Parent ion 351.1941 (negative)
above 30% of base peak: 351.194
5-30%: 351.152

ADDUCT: [M-H]-
FORMULA: C19H24N6O
INSTRUMENT: Orbitrap ID-X
COLLISION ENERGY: NCE 20%
